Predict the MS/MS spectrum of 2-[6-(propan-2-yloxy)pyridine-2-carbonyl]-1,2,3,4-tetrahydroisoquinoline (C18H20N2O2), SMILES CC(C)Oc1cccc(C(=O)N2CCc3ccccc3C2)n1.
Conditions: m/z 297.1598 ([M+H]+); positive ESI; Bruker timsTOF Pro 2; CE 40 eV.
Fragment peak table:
{"msms": [[66.0343, 3], [94.0292, 100], [112.0398, 5], [115.0546, 7], [117.0702, 20], [122.0240, 34], [132.0813, 5], [134.0968, 8]]}
CCS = 175.6
